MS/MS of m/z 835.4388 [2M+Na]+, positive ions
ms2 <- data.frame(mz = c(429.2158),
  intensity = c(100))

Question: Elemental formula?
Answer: C25H30N2O3
Question: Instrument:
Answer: Bruker timsTOF Pro 2
Question: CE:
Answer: stepped 20/40/60 eV
Question: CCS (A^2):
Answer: 294.8
